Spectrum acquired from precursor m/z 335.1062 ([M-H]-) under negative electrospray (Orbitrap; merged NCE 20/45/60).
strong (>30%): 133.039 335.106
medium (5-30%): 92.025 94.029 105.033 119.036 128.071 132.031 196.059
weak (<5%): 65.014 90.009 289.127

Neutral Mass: 336.1135
Formula: C17H13FN6O
Rdbe: 14
Smiles: Fc1cc(CNc2ncnc3[nH]ncc23)ccc1Oc1cccnc1
